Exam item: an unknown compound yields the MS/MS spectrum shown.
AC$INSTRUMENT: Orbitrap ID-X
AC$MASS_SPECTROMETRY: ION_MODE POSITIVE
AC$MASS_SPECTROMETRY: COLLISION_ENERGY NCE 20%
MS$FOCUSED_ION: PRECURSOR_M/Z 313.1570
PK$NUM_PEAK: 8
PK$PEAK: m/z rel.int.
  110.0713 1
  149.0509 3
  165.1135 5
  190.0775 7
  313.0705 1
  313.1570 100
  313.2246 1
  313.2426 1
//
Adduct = [M+H]+
Formula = C16H17FN6
Smiles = Cn1cc(N2CCN(c3ncnc4c(F)cccc34)CC2)cn1
